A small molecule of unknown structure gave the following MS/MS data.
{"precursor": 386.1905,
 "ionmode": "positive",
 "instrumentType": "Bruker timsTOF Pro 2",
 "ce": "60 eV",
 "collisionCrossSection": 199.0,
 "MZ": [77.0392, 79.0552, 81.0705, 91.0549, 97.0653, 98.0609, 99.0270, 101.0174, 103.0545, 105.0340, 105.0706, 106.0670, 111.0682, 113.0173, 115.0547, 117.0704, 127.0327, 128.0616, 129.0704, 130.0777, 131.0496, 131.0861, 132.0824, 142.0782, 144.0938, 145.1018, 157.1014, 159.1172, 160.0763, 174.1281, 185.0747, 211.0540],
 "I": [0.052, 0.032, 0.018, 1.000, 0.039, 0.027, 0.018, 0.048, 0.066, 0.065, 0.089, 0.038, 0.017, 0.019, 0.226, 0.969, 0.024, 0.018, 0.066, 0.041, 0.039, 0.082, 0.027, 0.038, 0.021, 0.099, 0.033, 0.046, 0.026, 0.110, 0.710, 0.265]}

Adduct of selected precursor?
[M+H]+
From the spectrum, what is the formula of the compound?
C21H27N3O2S
SMILES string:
CC1(C)CC(c2ccccc2)N(C(=O)Nc2ncc(C3CCOCC3)s2)C1
